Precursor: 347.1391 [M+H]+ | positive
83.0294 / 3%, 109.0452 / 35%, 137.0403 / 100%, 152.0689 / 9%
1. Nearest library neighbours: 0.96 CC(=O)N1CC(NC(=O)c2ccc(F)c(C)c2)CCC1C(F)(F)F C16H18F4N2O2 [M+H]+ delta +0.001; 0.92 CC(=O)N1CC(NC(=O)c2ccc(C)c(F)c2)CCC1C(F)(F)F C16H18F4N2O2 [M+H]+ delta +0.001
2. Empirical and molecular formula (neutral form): C16H18F4N2O2
3. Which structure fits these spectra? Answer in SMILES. C1C(NC(C)=O)CCC(C(F)(F)F)N1C(=O)c1cc(C)cc(F)c1
4. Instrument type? Bruker timsTOF Pro 2
5. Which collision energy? 40 eV
6. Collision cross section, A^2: 171.2
